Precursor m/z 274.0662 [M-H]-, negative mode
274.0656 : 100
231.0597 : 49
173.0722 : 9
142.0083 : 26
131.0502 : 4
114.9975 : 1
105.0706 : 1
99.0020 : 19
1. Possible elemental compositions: C13H13N3O2S (+2.3 ppm), C8H8F3N7O (-2.8 ppm), C12H15ClFNO3 (+3.7 ppm); 34 CHNOPSFCl formulas within 10 ppm
2. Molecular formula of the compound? C13H13N3O2S
3. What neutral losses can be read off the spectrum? CHNO (isocyanic acid) to 231.0597
4. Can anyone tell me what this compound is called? 2-[2-(2-methylphenyl)acetamido]-1,3-thiazole-4-carboxamide
5. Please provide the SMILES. c1ccc(C)c(CC(=O)Nc2nc(C(N)=O)cs2)c1
6. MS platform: Bruker timsTOF Pro 2
7. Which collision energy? 20 eV
